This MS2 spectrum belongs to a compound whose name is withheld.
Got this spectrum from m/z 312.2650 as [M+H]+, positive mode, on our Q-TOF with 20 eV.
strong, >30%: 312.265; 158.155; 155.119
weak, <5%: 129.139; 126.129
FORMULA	C17H33N3O2
SMILES	COCCC1(CNC(=O)NCC2CCCN(C)C2)CCCC1
